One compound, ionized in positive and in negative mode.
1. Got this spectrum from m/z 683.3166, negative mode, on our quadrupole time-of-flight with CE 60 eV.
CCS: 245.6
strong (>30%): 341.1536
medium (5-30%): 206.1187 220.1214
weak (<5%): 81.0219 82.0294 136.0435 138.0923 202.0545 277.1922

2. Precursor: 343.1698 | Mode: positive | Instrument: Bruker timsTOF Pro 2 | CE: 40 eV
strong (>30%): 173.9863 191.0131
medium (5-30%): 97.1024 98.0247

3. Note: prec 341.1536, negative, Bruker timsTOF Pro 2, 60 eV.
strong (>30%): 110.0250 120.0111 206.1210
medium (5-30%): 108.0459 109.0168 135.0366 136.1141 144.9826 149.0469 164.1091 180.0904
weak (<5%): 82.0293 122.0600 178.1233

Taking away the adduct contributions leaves 342.1619 from 683.3166 as [2M-H]-, 342.1625 from 343.1698 as [M+H]+, 342.1609 from 341.1536 as [M-H]-.
Composition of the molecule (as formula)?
C16H26N2O4S
Which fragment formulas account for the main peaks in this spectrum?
from the [M-H]- precursor, 164.1091 C10H14NO-, 136.1141 C9H14N-, 120.0111 C3H6NO2S-, 110.0250 C5H4NO2-, 109.0168 C5H3NO2-
Known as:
5-(tert-butylsulfamoyl)-N-(2-methylcyclohexyl)furan-2-carboxamide
Give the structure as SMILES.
O=C(NC1CCCCC1C)c1ccc(S(=O)(=O)NC(C)(C)C)o1
